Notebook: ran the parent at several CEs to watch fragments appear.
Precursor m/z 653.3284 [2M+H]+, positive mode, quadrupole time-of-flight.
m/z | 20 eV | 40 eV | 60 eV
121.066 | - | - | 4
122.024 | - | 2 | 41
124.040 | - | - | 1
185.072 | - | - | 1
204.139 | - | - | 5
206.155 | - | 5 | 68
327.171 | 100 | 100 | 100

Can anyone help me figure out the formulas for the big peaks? 327.171 C19H23N2O3+; 206.155 C13H20NO+; 122.024 C6H4NO2+
Which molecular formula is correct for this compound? C19H22N2O3
Canonical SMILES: COc1ccc(CC2CCN(C(=O)c3ccc(O)nc3)CC2)cc1
